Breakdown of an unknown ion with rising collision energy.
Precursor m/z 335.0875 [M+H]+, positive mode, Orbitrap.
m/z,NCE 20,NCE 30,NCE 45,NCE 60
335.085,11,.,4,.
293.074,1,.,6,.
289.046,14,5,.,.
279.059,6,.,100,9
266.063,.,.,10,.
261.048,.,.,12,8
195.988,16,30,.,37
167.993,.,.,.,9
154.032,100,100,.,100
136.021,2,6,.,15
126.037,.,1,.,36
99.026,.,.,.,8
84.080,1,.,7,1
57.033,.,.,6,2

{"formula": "C16H18N2O2S2", "smiles": "C(=O)(OCC)c1c(NC(=S)Nc2ccccc2)sc(C)c1C"}
